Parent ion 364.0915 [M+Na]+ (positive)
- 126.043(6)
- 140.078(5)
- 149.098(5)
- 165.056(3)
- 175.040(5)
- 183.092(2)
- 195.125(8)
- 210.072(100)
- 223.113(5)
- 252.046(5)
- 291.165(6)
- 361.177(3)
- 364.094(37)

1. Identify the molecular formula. C12H18F3N3O3S
2. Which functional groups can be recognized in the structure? alcohol; urea; thiazole; trifluoromethyl
3. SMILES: O=C(Nc1nc(C)c(C)s1)N(CCC(F)(F)F)CC(O)CO
4. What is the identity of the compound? 3-[(2S)-2,3-dihydroxypropyl]-1-(4,5-dimethyl-1,3-thiazol-2-yl)-3-(3,3,3-trifluoropropyl)urea
5. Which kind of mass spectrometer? Bruker timsTOF Pro 2
6. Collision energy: stepped 20/40/60 eV
7. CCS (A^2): 180.9
